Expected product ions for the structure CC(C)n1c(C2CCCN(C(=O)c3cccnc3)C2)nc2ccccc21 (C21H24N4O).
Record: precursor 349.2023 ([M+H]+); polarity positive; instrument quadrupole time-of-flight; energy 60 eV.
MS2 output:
78.035	100	C5H4N+
92.050	2	C6H6N+
106.030	97	C6H4NO+
119.061	6	C7H7N2+
131.061	8	C8H7N2+
132.069	8	C8H8N2+
143.061	2	C9H7N2+
145.077	15	C9H9N2+
156.069	12	C10H8N2+
157.076	7	C10H9N2+
158.084	2	C10H10N2+
159.092	11	C10H11N2+
169.077	46	C11H9N2+
170.084	72	C11H10N2+
172.099	6	C11H12N2+
173.107	3	C11H13N2+
183.093	6	C12H11N2+
185.108	99	C12H13N2+
